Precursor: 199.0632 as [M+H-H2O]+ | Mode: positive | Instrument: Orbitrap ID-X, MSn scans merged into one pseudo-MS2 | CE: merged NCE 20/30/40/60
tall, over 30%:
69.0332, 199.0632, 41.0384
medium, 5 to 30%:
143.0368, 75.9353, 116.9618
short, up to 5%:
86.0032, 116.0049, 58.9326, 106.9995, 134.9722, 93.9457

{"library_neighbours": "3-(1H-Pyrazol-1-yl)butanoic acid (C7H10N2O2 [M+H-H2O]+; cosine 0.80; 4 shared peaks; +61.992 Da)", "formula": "C9H13ClN2O2", "fragments": "143.0368 C6H8ClN2+, 69.0332 C4H5O+, 41.0384 C3H5+", "smiles": "Cc1nn(CC(C)C(=O)O)c(C)c1Cl", "name": "3-(4-chloro-3,5-dimethyl-1H-pyrazol-1-yl)-2-methylpropanoic acid"}
